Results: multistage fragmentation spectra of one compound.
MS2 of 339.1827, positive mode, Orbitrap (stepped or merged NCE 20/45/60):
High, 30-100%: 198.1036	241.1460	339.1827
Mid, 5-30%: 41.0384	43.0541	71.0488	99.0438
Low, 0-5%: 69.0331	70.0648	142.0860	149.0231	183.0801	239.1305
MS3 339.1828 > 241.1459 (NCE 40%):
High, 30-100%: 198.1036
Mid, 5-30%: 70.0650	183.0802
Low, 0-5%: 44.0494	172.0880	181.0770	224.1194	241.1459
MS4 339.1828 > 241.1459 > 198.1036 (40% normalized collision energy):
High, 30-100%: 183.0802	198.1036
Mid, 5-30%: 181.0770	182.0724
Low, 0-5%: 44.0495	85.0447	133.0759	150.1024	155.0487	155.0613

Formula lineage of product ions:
C16H24FN4O3+ -(C5H6O2)-> C11H18FN4O+ -(C2H5N)-> C9H13FN3O+
Adduct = [M+H]+
Formula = C16H23FN4O3
Smiles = CC(C)c1nc(N2CCN(C(=O)C3CCOC3)CC2)[nH]c(=O)c1F
